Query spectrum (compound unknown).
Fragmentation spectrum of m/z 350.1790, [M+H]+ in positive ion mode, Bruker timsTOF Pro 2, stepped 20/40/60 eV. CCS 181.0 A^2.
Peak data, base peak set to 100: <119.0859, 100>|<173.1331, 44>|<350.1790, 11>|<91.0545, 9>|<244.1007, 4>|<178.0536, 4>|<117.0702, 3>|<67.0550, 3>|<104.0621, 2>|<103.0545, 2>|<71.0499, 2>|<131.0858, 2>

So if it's [M+H]+, the molecule itself is 350.1790 - 1.0073 = 349.1717 Da.
Mass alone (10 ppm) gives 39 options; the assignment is C19H27NO3S, error +1.6 ppm, RDBE 7.
Candidate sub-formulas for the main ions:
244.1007 C11H18NO3S+, loss of C8H10
178.0536 C6H12NO3S+, loss of C13H16
173.1331 C13H17+, loss of C6H11NO3S
119.0859 C9H11+, loss of C10H17NO3S
91.0545 C7H7+, loss of C12H21NO3S
These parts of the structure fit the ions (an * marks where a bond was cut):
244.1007 *C1(CNC(=O)C2(S(C)(=O)=O)CCC2)CCC1
178.0536 *NC(=O)C1(S(C)(=O)=O)CCC1
173.1331 *CC1(c2ccc(C)c(C)c2)CCC1
The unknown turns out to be N-{[1-(3,4-dimethylphenyl)cyclobutyl]methyl}-1-methanesulfonylcyclobutane-1-carboxamide; its formula is C19H27NO3S and its SMILES is C1CCC1(C(=O)NCC1(c2ccc(C)c(C)c2)CCC1)S(C)(=O)=O.
